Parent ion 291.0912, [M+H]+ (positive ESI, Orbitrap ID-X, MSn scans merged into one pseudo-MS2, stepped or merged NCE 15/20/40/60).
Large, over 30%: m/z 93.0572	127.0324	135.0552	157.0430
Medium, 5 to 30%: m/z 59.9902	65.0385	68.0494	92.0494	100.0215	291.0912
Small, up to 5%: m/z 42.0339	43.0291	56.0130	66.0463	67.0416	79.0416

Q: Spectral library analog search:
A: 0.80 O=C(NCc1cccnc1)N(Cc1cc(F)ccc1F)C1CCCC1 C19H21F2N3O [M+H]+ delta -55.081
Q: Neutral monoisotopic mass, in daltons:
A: 290.0837
Q: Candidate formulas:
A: C13H14N4O2S (+0.6 ppm), C13H11F5N2 (-1.1 ppm), C8H18O11 (-3.4 ppm), C8H9F3N8O (-4.2 ppm); 23 CHNOPSFCl formulas within 5 ppm
Q: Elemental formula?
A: C13H14N4O2S
Q: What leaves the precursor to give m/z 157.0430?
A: C7H6N2O
Q: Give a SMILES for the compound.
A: O=C(NCc1cccnc1)Nc1nc2c(s1)COCC2
